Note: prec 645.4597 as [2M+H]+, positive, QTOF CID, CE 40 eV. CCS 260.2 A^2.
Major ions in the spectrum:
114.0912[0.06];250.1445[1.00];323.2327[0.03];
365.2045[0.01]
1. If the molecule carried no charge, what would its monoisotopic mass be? 322.2256
2. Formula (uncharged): C18H30N2O3
3. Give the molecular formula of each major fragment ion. 250.1445 C14H20NO3+, 114.0912 C6H12NO+
4. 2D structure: COc1cc(CNC(C)(C)C)ccc1OCC(=O)NC(C)(C)C
